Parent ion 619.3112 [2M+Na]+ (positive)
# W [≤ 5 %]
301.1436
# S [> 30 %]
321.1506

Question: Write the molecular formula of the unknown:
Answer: C14H20F2N4O
Question: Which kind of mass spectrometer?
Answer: Bruker timsTOF Pro 2
Question: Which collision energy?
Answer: 40 eV
Question: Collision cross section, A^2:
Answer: 252.9
